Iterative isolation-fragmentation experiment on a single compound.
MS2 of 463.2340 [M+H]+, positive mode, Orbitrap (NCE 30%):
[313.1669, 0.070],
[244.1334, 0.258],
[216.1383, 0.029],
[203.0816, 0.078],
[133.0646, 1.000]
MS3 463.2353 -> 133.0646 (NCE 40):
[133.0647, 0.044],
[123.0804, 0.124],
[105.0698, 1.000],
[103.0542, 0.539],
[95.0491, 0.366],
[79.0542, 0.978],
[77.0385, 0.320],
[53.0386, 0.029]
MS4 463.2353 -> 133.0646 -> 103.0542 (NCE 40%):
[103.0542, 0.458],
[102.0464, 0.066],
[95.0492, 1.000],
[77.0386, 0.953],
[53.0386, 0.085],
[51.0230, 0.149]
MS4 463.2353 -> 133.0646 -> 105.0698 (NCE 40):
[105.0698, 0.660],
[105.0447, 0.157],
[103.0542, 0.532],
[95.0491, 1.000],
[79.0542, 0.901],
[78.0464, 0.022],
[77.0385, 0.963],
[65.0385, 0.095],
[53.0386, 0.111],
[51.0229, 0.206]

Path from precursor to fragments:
C26H31N4O4+ -(C17H22N4O3)-> C9H9O+ -(CH2O)-> C8H7+
C26H31N4O4+ -(C17H22N4O3)-> C9H9O+ -(CO)-> C8H9+
FORMULA	C26H30N4O4
SMILES	Cc1cc(C)cc(C(=O)N2CCCC(C(=O)NCc3cccc(C4(C)NC(=O)NC4=O)c3)C2)c1
